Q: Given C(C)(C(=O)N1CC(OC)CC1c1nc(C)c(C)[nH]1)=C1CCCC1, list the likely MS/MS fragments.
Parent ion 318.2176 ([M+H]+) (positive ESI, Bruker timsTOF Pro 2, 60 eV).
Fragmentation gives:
strong (>30%): 147.0924 95.0861 67.0553
medium (5-30%): 146.0846 135.0925 132.0688 131.0612 97.0767 93.0704 91.0550 77.0395
weak (<5%): 78.0347
